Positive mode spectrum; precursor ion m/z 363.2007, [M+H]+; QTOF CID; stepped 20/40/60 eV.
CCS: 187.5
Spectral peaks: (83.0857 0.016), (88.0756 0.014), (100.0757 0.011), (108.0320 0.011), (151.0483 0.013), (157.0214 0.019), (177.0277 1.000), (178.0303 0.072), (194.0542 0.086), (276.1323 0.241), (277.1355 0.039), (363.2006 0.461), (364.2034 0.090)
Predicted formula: C16H25F3N4O2
Please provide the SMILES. C(=O)(NCC(CC(C)C)N1CCOCC1)c1cnn(CC(F)(F)F)c1
